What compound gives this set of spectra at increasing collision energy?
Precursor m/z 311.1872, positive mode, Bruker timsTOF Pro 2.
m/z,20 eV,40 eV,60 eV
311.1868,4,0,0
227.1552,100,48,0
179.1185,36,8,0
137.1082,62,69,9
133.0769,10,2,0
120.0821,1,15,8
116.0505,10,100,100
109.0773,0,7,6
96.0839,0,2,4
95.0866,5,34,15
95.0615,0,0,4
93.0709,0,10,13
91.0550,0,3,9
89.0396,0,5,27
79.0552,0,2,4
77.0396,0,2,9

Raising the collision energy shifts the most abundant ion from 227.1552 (C15H19N2+) to 116.0505 (C8H6N+).
Anyone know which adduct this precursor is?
[M+H]+
Interpreted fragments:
227.1552 C15H19N2+, 179.1185 C10H15N2O+, 137.1082 C8H13N2+, 116.0505 C8H6N+, 95.0866 C7H11+, 93.0709 C7H9+, 89.0396 C7H5+
Molecular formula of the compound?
C18H22N4O
Annotated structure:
Cc1nc(C2(NCc3ccc(C#N)cc3)CCCCCC2)no1
